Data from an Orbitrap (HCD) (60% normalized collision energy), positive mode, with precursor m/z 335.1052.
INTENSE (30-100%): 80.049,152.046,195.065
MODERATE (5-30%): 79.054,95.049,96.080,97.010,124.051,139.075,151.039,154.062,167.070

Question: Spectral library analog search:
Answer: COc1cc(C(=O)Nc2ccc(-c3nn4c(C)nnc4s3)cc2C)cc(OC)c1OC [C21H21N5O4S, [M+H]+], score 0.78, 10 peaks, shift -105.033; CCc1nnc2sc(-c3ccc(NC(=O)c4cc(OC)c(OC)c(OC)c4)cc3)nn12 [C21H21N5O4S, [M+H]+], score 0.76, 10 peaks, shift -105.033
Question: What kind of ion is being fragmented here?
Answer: [M+H]+
Question: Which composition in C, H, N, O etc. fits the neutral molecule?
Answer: C16H18N2O4S
Question: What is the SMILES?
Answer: COc1cc(C(=O)NN=Cc2ccsc2C)cc(OC)c1OC
Question: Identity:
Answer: 3,4,5-trimethoxy-N'-[(2-methyl-3-thienyl)methylene]benzohydrazide
